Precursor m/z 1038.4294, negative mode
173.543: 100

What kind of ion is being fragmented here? [M-H]-. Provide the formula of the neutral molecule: C46H65N13O11S2. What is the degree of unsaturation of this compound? 21. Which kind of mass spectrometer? Orbitrap ID-X. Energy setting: NCE 20/30/60 merged.
